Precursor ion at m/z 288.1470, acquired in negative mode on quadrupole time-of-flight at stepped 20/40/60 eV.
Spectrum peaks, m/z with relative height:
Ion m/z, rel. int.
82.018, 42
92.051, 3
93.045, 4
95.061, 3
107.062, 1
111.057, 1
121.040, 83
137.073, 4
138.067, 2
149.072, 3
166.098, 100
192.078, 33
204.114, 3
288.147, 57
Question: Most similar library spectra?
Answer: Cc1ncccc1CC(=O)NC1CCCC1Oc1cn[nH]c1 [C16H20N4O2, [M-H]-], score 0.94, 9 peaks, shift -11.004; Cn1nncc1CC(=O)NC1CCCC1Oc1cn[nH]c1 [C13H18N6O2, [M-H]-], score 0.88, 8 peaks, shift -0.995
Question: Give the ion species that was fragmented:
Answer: [M-H]-
Question: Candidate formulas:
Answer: C14H19N5O2 (+1.4 ppm), C11H20FN5O3 (-2.6 ppm), C13H23NO6 (+6.0 ppm); 12 CHNOPSFCl formulas within 10 ppm
Question: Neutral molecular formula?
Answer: C14H19N5O2
Question: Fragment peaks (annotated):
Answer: 192.078 C9H10N3O2-; 166.098 C8H12N3O-; 137.073 C7H9N2O-; 121.040 C6H5N2O-; 93.045 C5H5N2-
Question: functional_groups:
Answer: amide; pyrazole
Question: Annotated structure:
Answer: C(C(=O)NC1CCCC1Oc1cn[nH]c1)c1ccnn1C
